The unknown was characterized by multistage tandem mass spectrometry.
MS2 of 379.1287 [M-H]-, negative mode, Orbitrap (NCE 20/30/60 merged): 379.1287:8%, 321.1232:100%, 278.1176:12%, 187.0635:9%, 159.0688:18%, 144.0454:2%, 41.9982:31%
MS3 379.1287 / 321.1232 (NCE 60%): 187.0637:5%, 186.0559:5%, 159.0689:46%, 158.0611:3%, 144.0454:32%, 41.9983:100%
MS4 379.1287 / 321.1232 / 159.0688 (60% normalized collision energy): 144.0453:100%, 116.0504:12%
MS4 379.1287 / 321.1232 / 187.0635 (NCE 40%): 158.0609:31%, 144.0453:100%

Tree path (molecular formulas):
C21H19N2O5-, minus C2H2O2 gives C19H17N2O3-, minus C8H8NO gives C11H9NO2-
{"formula": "C21H20N2O5", "smiles": "CCc1c(C(=O)C(N)=O)c2c(OCC(=O)O)cccc2n1Cc1ccccc1", "name": "Varespladib"}
